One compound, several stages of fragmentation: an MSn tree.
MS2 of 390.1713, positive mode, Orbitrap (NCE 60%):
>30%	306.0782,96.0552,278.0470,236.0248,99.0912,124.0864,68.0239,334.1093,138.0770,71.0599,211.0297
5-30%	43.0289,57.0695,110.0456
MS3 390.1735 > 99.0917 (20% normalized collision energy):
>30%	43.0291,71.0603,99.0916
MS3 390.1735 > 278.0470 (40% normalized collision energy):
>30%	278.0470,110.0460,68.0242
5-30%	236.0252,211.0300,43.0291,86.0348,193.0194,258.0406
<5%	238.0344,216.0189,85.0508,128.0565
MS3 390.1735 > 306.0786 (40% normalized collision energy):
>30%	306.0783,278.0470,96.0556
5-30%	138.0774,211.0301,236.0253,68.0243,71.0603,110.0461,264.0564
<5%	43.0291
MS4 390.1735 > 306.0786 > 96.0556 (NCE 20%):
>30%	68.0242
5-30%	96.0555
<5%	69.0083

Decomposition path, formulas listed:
C14H22F6N5O+ -(C6H12)-> C8H10F6N5O+
ADDUCT	[M+H]+
FORMULA	C14H21F6N5O
SMILES	CCC(C)Nc1nc(OC(C(F)(F)F)C(F)(F)F)nc(N(CC)CC)n1
NAME	N~2~-(sec-butyl)-N~4~,N~4~-diethyl-6-[2,2,2-trifluoro-1-(trifluoromethyl)ethoxy]-1,3,5-triazine-2,4-diamine
